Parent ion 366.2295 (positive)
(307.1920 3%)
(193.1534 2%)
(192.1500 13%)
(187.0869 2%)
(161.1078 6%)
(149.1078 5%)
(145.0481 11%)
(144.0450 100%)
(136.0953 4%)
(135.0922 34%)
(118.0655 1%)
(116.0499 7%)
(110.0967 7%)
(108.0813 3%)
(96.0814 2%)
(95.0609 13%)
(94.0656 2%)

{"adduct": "[M+H]+", "formula": "C21H27N5O", "precursor_ion": "C21H28N5O+", "fragments": "144.0450 C9H6NO+, 135.0922 C8H11N2+, 95.0609 C5H7N2+", "smiles": "c1nn(C)cc1C1C(CN(C)C(=O)c2cc3ccccn3c2)CCCN1C", "name": "N-methyl-N-{[(2R,3S)-1-methyl-2-(1-methyl-1H-pyrazol-4-yl)piperidin-3-yl]methyl}indolizine-2-carboxamide", "instrument": "Bruker timsTOF Pro 2", "collision_energy": "40 eV", "ccs": "192.8"}
